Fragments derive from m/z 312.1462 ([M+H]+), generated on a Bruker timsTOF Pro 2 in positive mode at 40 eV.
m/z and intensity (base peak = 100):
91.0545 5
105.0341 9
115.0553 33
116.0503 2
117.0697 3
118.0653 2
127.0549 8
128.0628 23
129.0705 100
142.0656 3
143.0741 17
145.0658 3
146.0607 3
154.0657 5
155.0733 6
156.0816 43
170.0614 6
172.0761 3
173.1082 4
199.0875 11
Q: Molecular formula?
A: C16H17N5O2
Q: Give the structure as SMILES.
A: Cc1nonc1CNC(=O)N1CC(C#N)C(c2ccccc2)C1
Q: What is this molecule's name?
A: (3S,4R)-3-cyano-N-[(4-methyl-1,2,5-oxadiazol-3-yl)methyl]-4-phenylpyrrolidine-1-carboxamide
